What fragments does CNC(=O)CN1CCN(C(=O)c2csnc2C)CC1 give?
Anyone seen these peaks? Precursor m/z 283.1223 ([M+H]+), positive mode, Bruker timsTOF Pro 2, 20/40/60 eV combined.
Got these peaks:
HIGH (30-100%): m/z 126.0017 224.0861
MID (5-30%): m/z 84.9747 99.0926 169.0441 283.1228
LOW (0-5%): m/z 98.0067 195.0591 226.0823
